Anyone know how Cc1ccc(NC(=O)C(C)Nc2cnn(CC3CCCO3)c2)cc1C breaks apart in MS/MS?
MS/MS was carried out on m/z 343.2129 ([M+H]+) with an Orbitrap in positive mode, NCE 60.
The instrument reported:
(43.0177) 45 C2H3O+
(55.0540) 10 C4H7+
(56.0493) 6 C3H6N+
(57.0696) 16 C4H9+
(67.0539) 32 C5H7+
(68.0491) 6
(69.0444) 5 C3H5N2+
(71.0488) 7 C4H7O+
(81.0443) 10 C4H5N2+
(83.0477) 5 C3H5N3+
(83.0600) 23 C4H7N2+
(85.0644) 31 C5H9O+
(95.0601) 10 C5H7N2+
(110.0710) 89 C5H8N3+
(122.0710) 13 C6H8N3+
(194.1287) 100 C10H16N3O+
